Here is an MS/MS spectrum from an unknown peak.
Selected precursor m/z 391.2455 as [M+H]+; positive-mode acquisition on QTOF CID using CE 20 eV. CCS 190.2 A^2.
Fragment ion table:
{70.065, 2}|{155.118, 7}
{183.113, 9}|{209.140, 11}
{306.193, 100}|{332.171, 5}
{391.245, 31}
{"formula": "C19H30N6O3", "rdbe": "8", "smiles": "COc1ccnc(N2CCCN(C(=O)C3CCCN3C(=O)NC(C)C)CC2)n1", "name": "(2S)-2-[4-(4-methoxypyrimidin-2-yl)-1,4-diazepane-1-carbonyl]-N-(propan-2-yl)pyrrolidine-1-carboxamide"}
